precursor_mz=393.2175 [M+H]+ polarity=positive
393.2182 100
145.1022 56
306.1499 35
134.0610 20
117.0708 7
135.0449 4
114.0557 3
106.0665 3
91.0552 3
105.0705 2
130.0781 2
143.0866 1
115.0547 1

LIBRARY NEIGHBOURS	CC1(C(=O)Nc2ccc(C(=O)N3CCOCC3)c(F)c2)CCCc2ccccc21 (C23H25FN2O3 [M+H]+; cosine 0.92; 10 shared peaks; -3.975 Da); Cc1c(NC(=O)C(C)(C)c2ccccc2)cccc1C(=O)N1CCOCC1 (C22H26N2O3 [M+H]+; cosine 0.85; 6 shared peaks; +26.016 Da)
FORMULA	C24H28N2O3
PRECURSOR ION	C24H29N2O3+
FRAGMENTS	306.1499 C20H20NO2+; 145.1022 C11H13+; 134.0610 C8H8NO+
NEUTRAL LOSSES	C4H9NO (morpholine) to 306.1499
GROUPS	amide, benzene ring, morpholine
SMILES	Cc1cc(C(=O)N2CCOCC2)ccc1NC(=O)C1(C)CCCc2ccccc21
INSTRUMENT	Bruker timsTOF Pro 2
COLLISION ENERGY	stepped 20/40/60 eV
CCS	203.9
